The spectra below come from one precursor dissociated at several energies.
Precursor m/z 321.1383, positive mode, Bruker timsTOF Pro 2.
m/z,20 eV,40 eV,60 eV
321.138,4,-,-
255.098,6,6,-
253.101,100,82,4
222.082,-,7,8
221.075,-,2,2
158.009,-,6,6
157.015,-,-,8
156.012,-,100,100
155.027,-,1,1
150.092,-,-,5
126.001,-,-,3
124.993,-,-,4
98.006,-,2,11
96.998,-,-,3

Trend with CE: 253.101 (C12H17N2O2S+) dominant early, 156.012 (C6H6NO2S+) dominant late.
ADDUCT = [M+H]+
FORMULA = C15H20N4O2S
SMILES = COCc1nc(C(=O)N2CCCCC2Cn2cccn2)cs1
